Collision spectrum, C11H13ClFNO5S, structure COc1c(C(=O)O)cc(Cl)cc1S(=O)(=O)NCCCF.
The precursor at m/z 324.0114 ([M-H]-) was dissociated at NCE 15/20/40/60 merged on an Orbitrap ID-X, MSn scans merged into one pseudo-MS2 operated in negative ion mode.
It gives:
intermediate (5-30%) at m/z 63.9623 [O2S-] / 111.0008 [C6H4Cl-] / 120.0125 [C3H6NO2S-] / 125.9878 [C6H3ClO-] / 126.9956 [C6H4ClO-] / 140.0187 [C3H7FNO2S-] / 141.9827 [C6H3ClO2-] / 174.9626 [C6H4ClO2S-] / 204.9732 [C7H6ClO3S-] / 245.9998 [C9H9ClNO3S-].
dominant (>30%) at m/z 64.9701 [HO2S-] / 280.0212 [C10H12ClFNO3S-].
